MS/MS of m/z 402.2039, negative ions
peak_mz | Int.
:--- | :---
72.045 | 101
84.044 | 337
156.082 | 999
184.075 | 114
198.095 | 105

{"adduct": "[M+HCOO]-", "candidate_formulas": "C20H27N3O3 (+1.3 ppm), C13H24FN9O2 (+5.6 ppm), C20H27F4N (-6.3 ppm); 40 CHNOPSFCl formulas within 10 ppm", "formula": "C20H27N3O3", "rdbe": "9", "groups": "amide, alcohol, benzene ring, indole, piperidine", "smiles": "CNC(=O)CC1(O)CCCN(C(=O)CCc2cn(C)c3ccccc23)C1", "instrument": "Bruker timsTOF Pro 2", "collision_energy": "60 eV", "ccs": "195.9"}
